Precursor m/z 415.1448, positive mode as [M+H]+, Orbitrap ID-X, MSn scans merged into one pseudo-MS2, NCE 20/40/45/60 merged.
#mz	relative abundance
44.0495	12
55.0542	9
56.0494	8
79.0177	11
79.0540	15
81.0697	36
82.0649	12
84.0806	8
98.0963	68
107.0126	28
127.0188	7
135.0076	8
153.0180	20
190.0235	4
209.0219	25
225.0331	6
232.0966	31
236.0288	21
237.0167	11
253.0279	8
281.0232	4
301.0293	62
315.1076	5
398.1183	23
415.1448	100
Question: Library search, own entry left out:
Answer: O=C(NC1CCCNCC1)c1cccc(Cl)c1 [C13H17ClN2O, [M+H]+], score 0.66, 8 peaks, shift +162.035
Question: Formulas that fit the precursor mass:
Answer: C17H20F6N2O3 (-0.7 ppm), C16H30O8S2 (-1.7 ppm), C18H16F2N8O2 (+2.6 ppm), C10H26ClF2N6O5P (+3.9 ppm), C12H26N6O6S2 (+4.8 ppm); 91 CHNOPSFCl formulas within 5 ppm
Question: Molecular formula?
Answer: C17H20F6N2O3
Question: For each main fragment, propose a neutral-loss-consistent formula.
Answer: 398.1183 C17H18F6NO3+, 301.0293 C11H7F6O3+, 232.0966 C13H14NO3+, 98.0963 C6H12N+, 81.0697 C6H9+
Question: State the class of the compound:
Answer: Benzene and substituted derivatives / Benzoic acids and derivatives
Question: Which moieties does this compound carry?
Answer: amide, secondary amine, benzene ring, piperidine, trifluoromethyl
Question: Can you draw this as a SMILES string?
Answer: O=C(NCC1CCCCN1)c1cc(OCC(F)(F)F)ccc1OCC(F)(F)F
Question: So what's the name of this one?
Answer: flecainide
